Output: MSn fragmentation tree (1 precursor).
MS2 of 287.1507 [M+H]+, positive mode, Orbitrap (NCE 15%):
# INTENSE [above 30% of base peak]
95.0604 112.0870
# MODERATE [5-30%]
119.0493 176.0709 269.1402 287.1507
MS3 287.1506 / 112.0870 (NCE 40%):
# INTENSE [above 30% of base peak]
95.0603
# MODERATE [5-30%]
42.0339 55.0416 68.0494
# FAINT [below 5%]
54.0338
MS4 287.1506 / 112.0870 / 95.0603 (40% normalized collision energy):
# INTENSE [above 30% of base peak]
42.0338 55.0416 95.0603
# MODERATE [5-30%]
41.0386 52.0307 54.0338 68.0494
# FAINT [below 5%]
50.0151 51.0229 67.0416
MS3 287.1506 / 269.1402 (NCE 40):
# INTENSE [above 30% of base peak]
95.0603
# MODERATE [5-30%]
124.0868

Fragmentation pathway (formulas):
C15H19N4O2+, minus C10H9NO2 gives C5H10N3+, minus H3N gives C5H7N2+
C15H19N4O2+, minus H2O gives C15H17N4O+
FORMULA	C15H18N4O2
SMILES	Cc1ccc(C(=O)NCC(=O)NCc2ccn(C)n2)cc1
